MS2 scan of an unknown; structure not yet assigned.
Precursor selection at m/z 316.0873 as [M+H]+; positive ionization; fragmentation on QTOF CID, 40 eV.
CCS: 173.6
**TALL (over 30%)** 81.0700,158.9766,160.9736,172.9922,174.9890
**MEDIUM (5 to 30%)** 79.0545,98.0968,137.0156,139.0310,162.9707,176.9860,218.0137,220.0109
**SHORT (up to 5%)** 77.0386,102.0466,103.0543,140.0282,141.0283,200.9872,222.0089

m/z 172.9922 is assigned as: C8H7Cl2+. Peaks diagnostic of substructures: 77.0386 = phenyl. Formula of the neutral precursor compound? C15H19Cl2NO2. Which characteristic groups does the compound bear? amide; alcohol; benzene ring; aryl chloride. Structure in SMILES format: C1CC(NC(=O)CCc2ccc(Cl)cc2Cl)CCC1O.
